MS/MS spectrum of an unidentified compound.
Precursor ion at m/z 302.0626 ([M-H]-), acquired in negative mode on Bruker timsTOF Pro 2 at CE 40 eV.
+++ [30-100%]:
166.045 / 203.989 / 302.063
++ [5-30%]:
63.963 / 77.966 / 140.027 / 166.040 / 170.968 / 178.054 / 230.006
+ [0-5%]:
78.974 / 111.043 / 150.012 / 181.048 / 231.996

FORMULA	C13H18ClNO3S
SMILES	Cc1c(Cl)cccc1S(=O)(=O)NC1CCC(O)CC1
